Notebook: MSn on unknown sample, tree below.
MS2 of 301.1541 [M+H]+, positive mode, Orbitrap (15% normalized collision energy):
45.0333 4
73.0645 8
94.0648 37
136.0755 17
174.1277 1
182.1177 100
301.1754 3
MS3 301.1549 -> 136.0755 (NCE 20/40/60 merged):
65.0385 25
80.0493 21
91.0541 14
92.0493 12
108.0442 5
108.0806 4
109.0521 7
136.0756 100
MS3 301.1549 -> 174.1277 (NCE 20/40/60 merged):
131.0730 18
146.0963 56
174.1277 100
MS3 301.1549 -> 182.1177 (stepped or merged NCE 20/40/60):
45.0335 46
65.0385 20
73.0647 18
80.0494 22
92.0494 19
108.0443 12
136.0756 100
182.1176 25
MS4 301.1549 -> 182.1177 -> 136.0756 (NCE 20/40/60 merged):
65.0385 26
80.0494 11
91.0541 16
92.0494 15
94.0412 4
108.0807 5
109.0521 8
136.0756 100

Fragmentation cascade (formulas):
C17H21N2O3+ -(C9H11NO2)-> C8H10NO+
C17H21N2O3+ -(C7H5NO)-> C10H16NO2+ -(C2H6O)-> C8H10NO+
formula: C17H20N2O3
smiles: CCOCCOc1ccccc1NC(=O)Nc1ccccc1
